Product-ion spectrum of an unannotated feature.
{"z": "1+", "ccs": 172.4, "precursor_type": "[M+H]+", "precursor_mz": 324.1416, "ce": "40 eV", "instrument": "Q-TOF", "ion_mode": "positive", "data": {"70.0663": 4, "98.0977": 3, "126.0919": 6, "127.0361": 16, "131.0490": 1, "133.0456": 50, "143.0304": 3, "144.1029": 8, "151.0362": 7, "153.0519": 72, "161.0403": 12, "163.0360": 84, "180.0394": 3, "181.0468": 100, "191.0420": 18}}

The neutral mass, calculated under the [M+H]+ assumption, is 324.1416 - 1.0073 = 323.1343 Da.
There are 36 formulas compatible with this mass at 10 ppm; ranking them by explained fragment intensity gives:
C17H19F2NO3 +3.2 ppm, 100%
C12H25N3O3S2 +1.8 ppm, 95%
C8H21F3N5O3P +2.8 ppm, 90%
C12H22FN3O4S +8.7 ppm, 86%
The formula C17H19F2NO3 best accounts for the observed fragments, at +3.2 ppm and RDBE 8.
Breaking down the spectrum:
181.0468 C10H7F2O+, loss of C7H13NO2
163.0360 C10H5F2+, loss of C7H15NO3
153.0519 C9H7F2+, loss of C8H13NO3
151.0362 C9H5F2+, loss of C8H15NO3
144.1029 C7H14NO2+, loss of C10H6F2O
127.0361 C7H5F2+, loss of C10H15NO3
126.0919 C7H12NO+, loss of C10H8F2O2
98.0977 C6H12N+, loss of C11H8F2O3
70.0663 C4H8N+, loss of C13H12F2O3
Hence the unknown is CC(CN(C(=O)C1CC1c1cccc(F)c1F)C1CC1)C(=O)O, corresponding to C17H19F2NO3.
